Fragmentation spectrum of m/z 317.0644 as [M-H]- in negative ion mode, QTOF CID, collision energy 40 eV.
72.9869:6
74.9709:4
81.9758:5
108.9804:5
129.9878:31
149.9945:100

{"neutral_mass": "318.0711", "candidate_formulas": "C11H18Cl2F2N2O2 (+1.1 ppm), C10H12F2N6O2S (+2.0 ppm), C11H21Cl2FN2OS (-5.9 ppm), C12H10F4N4O2 (-7.3 ppm); 80 CHNOPSFCl formulas within 10 ppm", "formula": "C10H12F2N6O2S", "precursor_ion": "C10H11F2N6O2S-", "fragments": "149.9945 C3H2F2N3S-; 129.9878 C3HFN3S-", "groups": "urea", "smiles": "Cc1noc(C(C)(C)NC(=O)Nc2nnc(C(F)F)s2)n1"}
